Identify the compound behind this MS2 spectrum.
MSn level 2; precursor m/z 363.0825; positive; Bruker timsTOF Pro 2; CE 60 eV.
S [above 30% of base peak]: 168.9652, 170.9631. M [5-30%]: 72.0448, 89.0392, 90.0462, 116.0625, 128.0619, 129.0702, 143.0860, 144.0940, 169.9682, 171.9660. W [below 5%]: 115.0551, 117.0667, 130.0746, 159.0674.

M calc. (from [M+H]+): 363.0825 - 1.0073 = 362.0752 Da
Elemental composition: C16H19BrN4O, +2.8 ppm, RDBE 9.
The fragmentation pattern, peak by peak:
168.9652 C7H6Br+, loss of C9H14N4O
144.0940 C11H12+, loss of C5H8BrN4O
143.0860 C11H11+, loss of C5H9BrN4O
129.0702 C10H9+, loss of C6H11BrN4O
72.0448 C3H6NO+, loss of C13H14BrN3
The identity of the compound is O=C(CCn1cncn1)NCC1(c2ccc(Br)cc2)CCC1, formula C16H19BrN4O.
Exact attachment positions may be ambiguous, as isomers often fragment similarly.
